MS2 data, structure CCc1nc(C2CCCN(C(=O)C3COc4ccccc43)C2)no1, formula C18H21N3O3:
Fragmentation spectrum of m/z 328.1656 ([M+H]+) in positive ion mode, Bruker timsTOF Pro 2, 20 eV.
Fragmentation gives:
119.0500:14% = C8H7O+; 126.1036:11% = C6H12N3+; 182.1295:100% = C9H16N3O+; 254.1288:4% = C15H16N3O+; 272.1400:14% = C15H18N3O2+; 328.1662:81% = C18H22N3O3+
CCS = 172.9
